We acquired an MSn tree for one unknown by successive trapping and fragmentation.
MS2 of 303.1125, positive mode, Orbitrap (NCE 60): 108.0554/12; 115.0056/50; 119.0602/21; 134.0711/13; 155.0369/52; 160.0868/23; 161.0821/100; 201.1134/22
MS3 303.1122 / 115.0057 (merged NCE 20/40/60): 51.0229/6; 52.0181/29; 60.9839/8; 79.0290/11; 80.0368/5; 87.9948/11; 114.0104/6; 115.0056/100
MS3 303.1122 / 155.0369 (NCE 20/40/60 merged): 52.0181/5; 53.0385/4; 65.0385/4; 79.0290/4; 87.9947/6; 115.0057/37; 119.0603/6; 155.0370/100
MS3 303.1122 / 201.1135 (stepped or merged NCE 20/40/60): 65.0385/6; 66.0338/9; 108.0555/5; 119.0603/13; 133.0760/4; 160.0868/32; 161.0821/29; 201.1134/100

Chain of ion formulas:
C14H16ClN6+, minus C10H12N4 gives C4H4ClN2+
C14H16ClN6+, minus C7H8N4 gives C7H8ClN2+
C14H16ClN6+, minus C3H3ClN2 gives C11H13N4+
Adduct: [M+H]+
Formula: C14H15ClN6
Smiles: Cc1cc(N2CC(Cn3cc(Cl)cn3)C2)n2nccc2n1
